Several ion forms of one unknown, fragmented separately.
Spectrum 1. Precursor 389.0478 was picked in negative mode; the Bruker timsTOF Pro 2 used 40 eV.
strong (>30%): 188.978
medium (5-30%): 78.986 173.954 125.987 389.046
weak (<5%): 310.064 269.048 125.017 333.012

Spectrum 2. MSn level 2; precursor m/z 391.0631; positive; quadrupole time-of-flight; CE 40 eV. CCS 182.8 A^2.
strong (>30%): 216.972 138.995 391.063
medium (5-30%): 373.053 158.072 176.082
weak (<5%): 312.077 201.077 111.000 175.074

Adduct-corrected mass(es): 390.0551 from 389.0478 as [M-H]-, 390.0558 from 391.0631 as [M+H]+.
- Elemental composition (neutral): C17H15ClN4O3S
- MS2 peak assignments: from the [M+H]+ precursor, 373.053 C17H14ClN4O2S+, 216.972 C8H6ClO3S+, 201.077 C10H9N4O+, 158.072 C9H8N3+, 138.995 C7H4ClO+
- Propose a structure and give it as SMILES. Cn1cnc(-c2cccc(NC(=O)c3ccc(Cl)c(S(C)(=O)=O)c3)c2)n1
